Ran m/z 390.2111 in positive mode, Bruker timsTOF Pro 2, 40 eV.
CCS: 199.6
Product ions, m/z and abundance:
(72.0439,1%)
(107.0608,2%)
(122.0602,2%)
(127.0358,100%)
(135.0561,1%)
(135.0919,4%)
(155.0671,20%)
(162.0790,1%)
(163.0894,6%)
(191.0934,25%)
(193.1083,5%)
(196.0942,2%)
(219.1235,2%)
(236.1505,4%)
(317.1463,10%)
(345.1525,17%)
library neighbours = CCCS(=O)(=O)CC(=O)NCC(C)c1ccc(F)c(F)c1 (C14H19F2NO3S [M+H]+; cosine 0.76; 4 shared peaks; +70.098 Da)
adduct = [M+H]+
candidate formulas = C20H25F2N5O (+2.8 ppm), C15H32FNO9 (-5.9 ppm), C16H34Cl2FN3O2 (+6.7 ppm); 60 CHNOPSFCl formulas within 10 ppm
formula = C20H25F2N5O
fragments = 345.1525 C18H19F2N4O+, 236.1505 C11H18N5O+, 193.1083 C9H13N4O+, 191.0934 C9H11N4O+, 155.0671 C9H9F2+, 127.0358 C7H5F2+
groups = amide, tertiary amine, benzene ring, piperazine, aryl fluoride
smiles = CN(C)C(=O)c1ccc(N2CCN(C(CC)c3ccc(F)cc3F)CC2)nn1
